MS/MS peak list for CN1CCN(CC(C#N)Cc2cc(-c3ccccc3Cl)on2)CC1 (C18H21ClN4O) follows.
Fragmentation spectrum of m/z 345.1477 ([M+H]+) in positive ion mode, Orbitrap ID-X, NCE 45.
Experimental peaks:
245.048 (7) (C13H10ClN2O+)
182.084 (7) (C12H10N2+)
138.994 (3)
113.107 (100) (C6H13N2+)
101.107 (4) (C5H13N2+)
98.084 (6) (C5H10N2+)
70.065 (80) (C4H8N+)
58.065 (3) (C3H8N+)
